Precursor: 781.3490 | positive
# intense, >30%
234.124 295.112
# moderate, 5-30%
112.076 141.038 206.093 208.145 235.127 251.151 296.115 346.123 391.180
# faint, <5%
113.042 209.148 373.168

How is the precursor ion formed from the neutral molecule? [2M+H]+
Composition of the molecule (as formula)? C19H26N4O3S
Formula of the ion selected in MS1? C38H53N8O6S2+
Structure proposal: CCN1C(=O)CC(C(=O)NC(CO)c2sccc2C)C1c1cnn(C)c1C
Instrument: Bruker timsTOF Pro 2
CE: 40 eV
Collision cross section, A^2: 277.3
